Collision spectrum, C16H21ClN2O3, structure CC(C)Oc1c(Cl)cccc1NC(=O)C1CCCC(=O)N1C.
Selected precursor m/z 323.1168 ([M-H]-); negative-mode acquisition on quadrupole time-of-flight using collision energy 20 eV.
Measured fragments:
large (30-100%) at m/z 167.986 281.070 323.117.
medium (5-30%) at m/z 142.007.
CCS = 175.0
